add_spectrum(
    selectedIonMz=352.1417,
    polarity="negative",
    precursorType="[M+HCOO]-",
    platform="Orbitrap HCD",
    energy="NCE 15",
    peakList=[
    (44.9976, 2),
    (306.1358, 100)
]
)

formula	C17H17N5O
fragments	306.1358 C17H16N5O-
neutral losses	CH2O2 (formic acid from the adduct) to 306.1358
smiles	O=C(Nc1cccc(-c2ccc3nncn3n2)c1)C1CCCC1
